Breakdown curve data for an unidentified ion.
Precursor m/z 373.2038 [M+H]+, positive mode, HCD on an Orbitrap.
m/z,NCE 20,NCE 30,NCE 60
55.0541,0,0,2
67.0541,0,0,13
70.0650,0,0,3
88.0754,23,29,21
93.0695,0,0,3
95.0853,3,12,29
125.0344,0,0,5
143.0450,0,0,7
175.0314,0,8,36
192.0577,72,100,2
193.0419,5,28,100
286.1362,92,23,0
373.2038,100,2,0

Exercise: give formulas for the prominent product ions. 286.1362 C13H18F2N3O2+, 192.0577 C6H8F2N3O2+, 175.0314 C6H5F2N2O2+, 95.0853 C7H11+, 88.0754 C4H10NO+, 67.0541 C5H7+
Which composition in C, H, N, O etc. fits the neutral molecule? C17H26F2N4O3
Proposed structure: Cn1nc(C(=O)NCC2(N3CCOCC3)CCCCC2)cc1OC(F)F
